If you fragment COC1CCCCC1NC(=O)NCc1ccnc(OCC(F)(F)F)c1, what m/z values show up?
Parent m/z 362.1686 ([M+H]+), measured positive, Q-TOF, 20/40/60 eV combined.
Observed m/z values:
81.070 <48>
98.097 <89>
130.123 <100>
190.048 <23>
207.075 <45>
233.054 <22>
330.144 <41>
362.170 <50>
Ion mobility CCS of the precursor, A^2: 178.8
